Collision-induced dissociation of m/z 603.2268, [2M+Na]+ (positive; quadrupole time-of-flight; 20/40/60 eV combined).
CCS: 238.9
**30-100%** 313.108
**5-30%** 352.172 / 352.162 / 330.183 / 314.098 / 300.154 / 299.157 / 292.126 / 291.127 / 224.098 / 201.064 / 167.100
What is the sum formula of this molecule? C14H15FN4O2. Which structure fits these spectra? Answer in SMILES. Cc1nnc(CC(=O)N2CCN(C)c3cc(F)ccc32)o1. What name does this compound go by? 1-(6-fluoro-4-methyl-1,2,3,4-tetrahydroquinoxalin-1-yl)-2-(5-methyl-1,3,4-oxadiazol-2-yl)ethan-1-one.
